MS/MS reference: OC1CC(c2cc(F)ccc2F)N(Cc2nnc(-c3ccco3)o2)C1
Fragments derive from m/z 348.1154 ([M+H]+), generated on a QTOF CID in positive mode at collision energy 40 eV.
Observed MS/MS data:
127.0364:100[C7H5F2+] 212.0889:98[C11H12F2NO+] 167.0677:79[C10H9F2+] 194.0783:52[C11H10F2N+] 182.0783:18[C10H10F2N+] 165.0520:12[C10H7F2+] 72.0449:10[C3H6NO+] 141.0521:8[C8H7F2+] 147.0614:5 153.0519:4[C9H7F2+] 177.0527:4[C11H7F2+] 137.0348:3[C6H5N2O2+]
